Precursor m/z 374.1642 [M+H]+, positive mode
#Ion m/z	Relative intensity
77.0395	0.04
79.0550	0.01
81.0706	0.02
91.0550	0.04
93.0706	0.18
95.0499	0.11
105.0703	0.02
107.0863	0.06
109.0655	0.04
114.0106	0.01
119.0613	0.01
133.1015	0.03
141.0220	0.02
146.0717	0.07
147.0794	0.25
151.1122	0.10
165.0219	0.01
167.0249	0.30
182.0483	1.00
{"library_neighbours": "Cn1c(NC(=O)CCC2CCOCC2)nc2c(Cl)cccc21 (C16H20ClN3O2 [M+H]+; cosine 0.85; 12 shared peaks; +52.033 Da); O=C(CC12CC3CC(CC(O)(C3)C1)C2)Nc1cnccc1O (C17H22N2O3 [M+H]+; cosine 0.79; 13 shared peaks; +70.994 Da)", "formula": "C20H24ClN3O2", "fragments": "182.0483 C8H9ClN3+, 167.0249 C10H3N2O+, 93.0706 C7H9+", "rdbe": "10", "groups": "amide; alcohol; benzene ring; imidazole; aryl chloride", "smiles": "Cn1c(NC(=O)CC23CC4CC(CC(O)(C4)C2)C3)nc2cc(Cl)ccc21", "instrument": "Bruker timsTOF Pro 2", "collision_energy": "60 eV", "ccs": "194.9"}
